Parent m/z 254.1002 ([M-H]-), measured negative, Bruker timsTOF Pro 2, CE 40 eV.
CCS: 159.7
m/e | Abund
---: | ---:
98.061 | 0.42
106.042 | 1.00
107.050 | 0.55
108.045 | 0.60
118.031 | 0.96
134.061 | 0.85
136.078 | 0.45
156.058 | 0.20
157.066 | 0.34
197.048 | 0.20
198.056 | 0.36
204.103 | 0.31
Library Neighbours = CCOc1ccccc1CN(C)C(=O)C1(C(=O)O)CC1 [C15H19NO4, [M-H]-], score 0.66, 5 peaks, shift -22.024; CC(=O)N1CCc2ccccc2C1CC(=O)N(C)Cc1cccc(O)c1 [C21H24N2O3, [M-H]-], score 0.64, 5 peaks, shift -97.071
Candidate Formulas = C13H15F2NO2 (+1.5 ppm), C7H17N3O7 (+3.2 ppm), C13H18FNOS (-7.2 ppm); 15 CHNOPSFCl formulas within 10 ppm
Formula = C13H15F2NO2
Fragments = 134.061 C8H8NO-, 108.045 C6H6NO-, 106.042 C7H6O-
Groups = amide; phenol; benzene ring
Smiles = CC1C(C(=O)N(C)Cc2cccc(O)c2)C1(F)F
